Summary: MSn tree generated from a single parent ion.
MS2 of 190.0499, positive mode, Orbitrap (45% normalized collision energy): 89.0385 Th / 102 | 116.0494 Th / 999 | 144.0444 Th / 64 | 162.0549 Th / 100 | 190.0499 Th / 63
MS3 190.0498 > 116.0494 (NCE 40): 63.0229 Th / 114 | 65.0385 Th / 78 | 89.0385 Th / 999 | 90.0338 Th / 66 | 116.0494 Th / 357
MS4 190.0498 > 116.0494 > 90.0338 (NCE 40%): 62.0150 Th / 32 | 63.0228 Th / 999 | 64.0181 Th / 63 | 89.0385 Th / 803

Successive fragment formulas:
C10H8NO3+ -(C2H2O3)-> C8H6N+ -(C2H2)-> C6H4N+
{"adduct": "[M+H]+", "formula": "C10H7NO3", "smiles": "O=C(O)c1coc(-c2ccccc2)n1"}
